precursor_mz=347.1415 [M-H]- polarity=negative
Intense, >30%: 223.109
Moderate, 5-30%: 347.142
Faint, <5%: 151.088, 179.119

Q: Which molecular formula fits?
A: C18H21FN2O4
Q: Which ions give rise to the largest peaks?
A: 223.109 C11H15N2O3-
Q: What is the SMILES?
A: O=C(O)C1CCC(C(=O)N2CCOc3ccc(F)cc3C2)N1C1CC1
Q: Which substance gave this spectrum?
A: 1-cyclopropyl-5-(7-fluoro-2,3,4,5-tetrahydro-1,4-benzoxazepine-4-carbonyl)pyrrolidine-2-carboxylic acid
Q: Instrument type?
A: Bruker timsTOF Pro 2
Q: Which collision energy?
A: 20 eV
Q: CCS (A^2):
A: 179.5
